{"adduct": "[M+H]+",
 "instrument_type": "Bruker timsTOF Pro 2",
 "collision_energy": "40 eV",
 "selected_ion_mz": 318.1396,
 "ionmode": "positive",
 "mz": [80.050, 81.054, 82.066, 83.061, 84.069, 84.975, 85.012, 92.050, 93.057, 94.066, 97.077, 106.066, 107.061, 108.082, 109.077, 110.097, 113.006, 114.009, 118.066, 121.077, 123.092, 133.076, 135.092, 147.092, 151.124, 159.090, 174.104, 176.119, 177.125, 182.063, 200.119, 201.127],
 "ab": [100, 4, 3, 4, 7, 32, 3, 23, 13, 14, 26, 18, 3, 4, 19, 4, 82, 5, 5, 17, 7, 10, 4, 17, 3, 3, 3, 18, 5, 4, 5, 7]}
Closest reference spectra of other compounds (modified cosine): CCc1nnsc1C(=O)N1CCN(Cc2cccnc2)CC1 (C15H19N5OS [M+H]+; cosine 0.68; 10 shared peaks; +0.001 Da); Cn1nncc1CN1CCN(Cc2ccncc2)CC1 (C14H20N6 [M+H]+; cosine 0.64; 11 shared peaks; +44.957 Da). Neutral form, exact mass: 317.1310. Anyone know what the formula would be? C15H19N5OS. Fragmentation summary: 176.119 C10H14N3+; 147.092 C9H11N2+; 121.077 C7H9N2+; 109.077 C6H9N2+; 106.066 C7H8N+; 97.077 C5H9N2+; 92.050 C6H6N+; 80.050 C5H6N+. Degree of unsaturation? 9. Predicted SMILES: CCc1nnsc1C(=O)N1CCN(Cc2ccncc2)CC1.
